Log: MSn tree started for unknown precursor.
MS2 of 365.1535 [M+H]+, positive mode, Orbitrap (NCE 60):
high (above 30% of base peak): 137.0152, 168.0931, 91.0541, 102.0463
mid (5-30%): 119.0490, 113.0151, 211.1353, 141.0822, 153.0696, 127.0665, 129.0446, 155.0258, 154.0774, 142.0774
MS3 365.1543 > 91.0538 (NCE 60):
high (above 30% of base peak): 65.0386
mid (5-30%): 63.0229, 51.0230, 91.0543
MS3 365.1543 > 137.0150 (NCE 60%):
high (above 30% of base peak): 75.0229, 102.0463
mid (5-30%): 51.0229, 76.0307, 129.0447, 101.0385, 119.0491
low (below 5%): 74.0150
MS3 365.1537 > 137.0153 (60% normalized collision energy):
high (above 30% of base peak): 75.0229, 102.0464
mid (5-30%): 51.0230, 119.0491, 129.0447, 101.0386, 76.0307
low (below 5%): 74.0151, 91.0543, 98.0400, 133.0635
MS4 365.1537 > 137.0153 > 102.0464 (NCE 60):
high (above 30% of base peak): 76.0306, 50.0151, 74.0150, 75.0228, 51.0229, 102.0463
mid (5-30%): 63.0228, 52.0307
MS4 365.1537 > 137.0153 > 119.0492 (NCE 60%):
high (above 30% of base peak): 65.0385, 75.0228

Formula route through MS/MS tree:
C18H23ClFN4O+ -(C11H16ClFN4O)-> C7H7+
C18H23ClFN4O+ -(C10H17FN4O)-> C8H6Cl+ -(Cl)-> C8H6+
Q: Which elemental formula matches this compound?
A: C18H22ClFN4O
Q: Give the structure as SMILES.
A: C1CN(c2ncnc(CC)c2F)CCN1C(CO)c1ccc(Cl)cc1
